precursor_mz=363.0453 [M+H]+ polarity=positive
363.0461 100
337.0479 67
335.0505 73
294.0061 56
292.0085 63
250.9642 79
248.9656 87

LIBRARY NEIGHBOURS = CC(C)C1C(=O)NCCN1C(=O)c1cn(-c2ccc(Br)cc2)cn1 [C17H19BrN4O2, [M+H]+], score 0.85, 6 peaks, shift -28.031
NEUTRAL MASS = 362.0378
FORMULA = C15H15BrN4O2
NEUTRAL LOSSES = CO (carbon monoxide) to 335.0505
SMILES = CC1C(=O)NCCN1C(=O)c1cn(-c2ccc(Br)cc2)cn1
INSTRUMENT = Bruker timsTOF Pro 2
COLLISION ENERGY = 20 eV
CCS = 182.0
